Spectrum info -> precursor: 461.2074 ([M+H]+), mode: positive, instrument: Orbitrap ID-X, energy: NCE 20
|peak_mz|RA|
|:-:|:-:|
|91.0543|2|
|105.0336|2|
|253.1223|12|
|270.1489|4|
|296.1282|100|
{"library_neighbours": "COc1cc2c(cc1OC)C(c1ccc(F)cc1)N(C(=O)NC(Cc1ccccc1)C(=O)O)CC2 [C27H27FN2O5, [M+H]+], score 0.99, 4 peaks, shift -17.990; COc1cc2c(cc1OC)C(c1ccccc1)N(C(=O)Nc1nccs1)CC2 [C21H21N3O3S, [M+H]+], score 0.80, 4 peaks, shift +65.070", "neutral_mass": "460.1998", "candidate_formulas": "C33H26F2 (-0.3 ppm), C27H28N2O5 (+0.7 ppm), C14H30ClF5N6O3 (+2.9 ppm), C13H33N8O6PS (+4.3 ppm); 102 CHNOPSFCl formulas within 5 ppm", "formula": "C27H28N2O5", "fragments": "296.1282 C18H18NO3+, 270.1489 C17H20NO2+, 253.1223 C17H17O2+", "class": "Organic acids and derivatives / Carboxylic acids and derivatives", "smiles": "COc1cc2c(cc1OC)C(c1ccccc1)N(C(=O)NC(Cc1ccccc1)C(=O)O)CC2"}
